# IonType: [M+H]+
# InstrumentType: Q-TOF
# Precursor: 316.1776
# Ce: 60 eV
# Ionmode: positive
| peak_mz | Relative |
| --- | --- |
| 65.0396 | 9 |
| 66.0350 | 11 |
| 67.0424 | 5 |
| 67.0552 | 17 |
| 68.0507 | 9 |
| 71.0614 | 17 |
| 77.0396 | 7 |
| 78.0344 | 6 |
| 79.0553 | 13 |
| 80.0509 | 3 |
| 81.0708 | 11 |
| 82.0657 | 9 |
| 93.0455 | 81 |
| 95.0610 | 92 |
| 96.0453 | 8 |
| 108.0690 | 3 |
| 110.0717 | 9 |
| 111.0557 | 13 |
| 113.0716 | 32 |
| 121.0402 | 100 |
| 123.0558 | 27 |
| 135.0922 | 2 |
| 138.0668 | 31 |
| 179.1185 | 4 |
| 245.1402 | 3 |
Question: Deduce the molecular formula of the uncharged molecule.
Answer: C16H21N5O2
Question: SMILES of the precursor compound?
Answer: CCc1nnc(CC2CCC(NC(=O)c3ccnnc3C)C2)o1
Question: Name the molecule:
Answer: N-[(1S,3R)-3-[(5-ethyl-1,3,4-oxadiazol-2-yl)methyl]cyclopentyl]-3-methylpyridazine-4-carboxamide
